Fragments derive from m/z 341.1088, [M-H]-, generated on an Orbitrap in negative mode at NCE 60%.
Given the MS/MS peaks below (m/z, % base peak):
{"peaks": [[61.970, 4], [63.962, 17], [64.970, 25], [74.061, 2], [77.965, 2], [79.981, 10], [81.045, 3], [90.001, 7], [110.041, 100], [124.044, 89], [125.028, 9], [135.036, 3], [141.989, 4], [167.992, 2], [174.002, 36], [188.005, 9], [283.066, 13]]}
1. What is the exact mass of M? 342.1162
2. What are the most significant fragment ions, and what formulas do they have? 174.002 C9H4NOS-; 124.044 C3H10NO2S-; 110.041 C6H5FN-; 90.001 C2H4NOS-; 79.981 H2NO2S-; 64.970 HO2S-; 63.962 O2S-; 61.970 NOS-
3. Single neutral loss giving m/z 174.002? C5H14FN3O2
4. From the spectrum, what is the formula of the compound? C14H19FN4O3S
5. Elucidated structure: CC(CO)NS(=O)(=O)c1cc(F)ccc1NCc1ccn(C)n1
